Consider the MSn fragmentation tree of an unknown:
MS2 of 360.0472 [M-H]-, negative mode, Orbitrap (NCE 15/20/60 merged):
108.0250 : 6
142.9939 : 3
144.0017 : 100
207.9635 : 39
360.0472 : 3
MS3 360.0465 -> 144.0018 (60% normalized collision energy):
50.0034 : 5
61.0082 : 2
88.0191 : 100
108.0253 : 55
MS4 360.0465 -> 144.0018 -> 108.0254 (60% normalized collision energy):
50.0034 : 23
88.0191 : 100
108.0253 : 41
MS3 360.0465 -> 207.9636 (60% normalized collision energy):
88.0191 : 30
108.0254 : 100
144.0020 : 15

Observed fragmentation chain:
C15H16ClFNO4S- -(C9H12O4S)-> C6H4ClFN- -(ClH)-> C6H3FN-
C15H16ClFNO4S- -(C9H12O2)-> C6H4ClFNO2S-
1. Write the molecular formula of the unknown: C15H17ClFNO4S
2. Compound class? Benzene and substituted derivatives / Sulfanilides
3. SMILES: CCOC(=O)C1=CCCCC1S(=O)(=O)Nc1ccc(F)cc1Cl
